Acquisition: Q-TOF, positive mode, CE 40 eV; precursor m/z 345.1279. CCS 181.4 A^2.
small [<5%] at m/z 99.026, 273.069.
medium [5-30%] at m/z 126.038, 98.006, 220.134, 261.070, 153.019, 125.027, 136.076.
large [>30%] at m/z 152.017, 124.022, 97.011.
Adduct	[M+H]+
Neutral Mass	344.1195
Precursor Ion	C18H21N2O3S+
Formula	C18H20N2O3S
Smiles	O=C(Nc1ccc(OCC2CCOC2)cc1)c1scnc1C1CC1
